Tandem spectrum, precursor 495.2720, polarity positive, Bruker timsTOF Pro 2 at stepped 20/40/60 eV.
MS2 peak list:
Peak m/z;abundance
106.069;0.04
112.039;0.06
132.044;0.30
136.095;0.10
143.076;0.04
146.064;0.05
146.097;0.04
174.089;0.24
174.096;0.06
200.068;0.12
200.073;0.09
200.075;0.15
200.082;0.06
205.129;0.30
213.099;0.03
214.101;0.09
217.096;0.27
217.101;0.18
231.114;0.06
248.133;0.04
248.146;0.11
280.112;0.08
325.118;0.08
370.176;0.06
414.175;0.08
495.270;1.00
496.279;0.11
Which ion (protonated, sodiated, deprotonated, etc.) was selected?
[2M+H]+
Monoisotopic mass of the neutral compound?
247.1321
What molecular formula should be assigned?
C13H17N3O2
Interpreted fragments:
217.096 C12H13N2O2+; 200.073 C12H10NO2+; 132.044 C8H6NO+
Does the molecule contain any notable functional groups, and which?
amide, secondary amine, benzene ring
What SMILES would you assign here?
CNCc1cccc(NC(=O)C2(C(N)=O)CC2)c1
